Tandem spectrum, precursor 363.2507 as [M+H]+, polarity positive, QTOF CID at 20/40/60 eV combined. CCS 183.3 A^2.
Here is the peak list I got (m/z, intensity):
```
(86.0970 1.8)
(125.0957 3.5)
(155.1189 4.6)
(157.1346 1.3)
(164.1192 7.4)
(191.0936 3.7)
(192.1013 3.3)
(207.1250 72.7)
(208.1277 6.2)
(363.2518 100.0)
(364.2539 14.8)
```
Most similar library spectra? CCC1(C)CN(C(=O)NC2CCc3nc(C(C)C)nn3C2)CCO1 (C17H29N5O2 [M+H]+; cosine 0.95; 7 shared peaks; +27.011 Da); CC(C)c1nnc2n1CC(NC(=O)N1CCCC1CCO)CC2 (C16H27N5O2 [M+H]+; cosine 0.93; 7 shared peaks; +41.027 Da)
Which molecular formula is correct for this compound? C18H30N6O2
Fragment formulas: 207.1250 C10H15N4O+, 164.1192 C9H14N3+, 155.1189 C8H15N2O+
Resolved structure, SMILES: CCCN1CCCN(C(=O)NC2CCc3nnc(C(C)C)n3C2)CC1=O
